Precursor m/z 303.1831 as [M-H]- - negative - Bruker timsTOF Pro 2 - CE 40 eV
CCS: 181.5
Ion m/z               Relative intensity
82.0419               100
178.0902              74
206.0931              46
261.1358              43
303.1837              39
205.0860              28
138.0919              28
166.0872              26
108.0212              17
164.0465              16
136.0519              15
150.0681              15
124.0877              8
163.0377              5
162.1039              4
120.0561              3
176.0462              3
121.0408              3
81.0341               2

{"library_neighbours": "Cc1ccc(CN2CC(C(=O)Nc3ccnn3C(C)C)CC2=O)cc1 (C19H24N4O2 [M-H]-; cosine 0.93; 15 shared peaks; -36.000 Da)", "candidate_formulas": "C9H24N10S (-0.8 ppm), C16H24N4O2 (+1.5 ppm), C16H32OS2 (+3.0 ppm), C15H29ClN2O2 (-4.5 ppm), C14H23F3N4 (+9.5 ppm); 12 CHNOPSFCl formulas within 10 ppm", "formula": "C16H24N4O2", "fragments": "261.1358 C13H17N4O2-, 206.0931 C10H12N3O2-, 205.0860 C10H11N3O2-, 166.0872 C9H12NO2-, 164.0465 C7H6N3O2-, 138.0919 C8H12NO-, 108.0212 C4H2N3O-, 82.0419 C3H4N3-", "smiles": "CC(C)n1nccc1NC(=O)C1CC(=O)N(C2CCCC2)C1"}
